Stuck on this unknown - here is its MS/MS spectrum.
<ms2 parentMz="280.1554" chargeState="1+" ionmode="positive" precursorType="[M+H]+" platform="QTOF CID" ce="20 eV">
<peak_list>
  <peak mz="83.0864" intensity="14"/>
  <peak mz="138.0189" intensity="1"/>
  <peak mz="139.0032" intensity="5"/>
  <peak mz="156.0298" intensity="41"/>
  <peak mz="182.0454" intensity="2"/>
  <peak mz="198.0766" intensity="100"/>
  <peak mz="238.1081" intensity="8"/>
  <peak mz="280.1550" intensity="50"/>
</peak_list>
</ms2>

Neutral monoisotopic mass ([M+H]+): 280.1554 - 1.0073 = 279.1481 Da
Filtering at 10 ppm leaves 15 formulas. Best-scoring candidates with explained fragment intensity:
C16H17N5 -1.0 ppm, 0%
C15H21NO4 +3.8 ppm, 92%
C13H23F2NOS +4.6 ppm, 65%
Top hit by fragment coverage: C15H21NO4 [+3.8 ppm, RDBE 6]
MS2 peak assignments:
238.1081 C12H16NO4+, loss of propene (C3H6)
198.0766 C9H12NO4+, loss of C6H10
156.0298 C6H6NO4+, loss of C9H16
139.0032 C6H3O4+, loss of C9H19N
83.0864 C6H11+, loss of C9H11NO4
Possible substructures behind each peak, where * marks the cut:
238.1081 *N(C(=O)c1cc(C(=O)O)co1)C1CC(C)(C)C1
198.0766 *N(C(=O)c1cc(C(=O)O)co1)C(C)C
156.0298 *N(*)C(=O)c1cc(C(=O)O)co1
139.0032 *C(=O)c1cc(C(=O)O)co1
Candidate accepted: CC(C)N(C(=O)c1cc(C(=O)O)co1)C1CC(C)(C)C1, C15H21NO4.
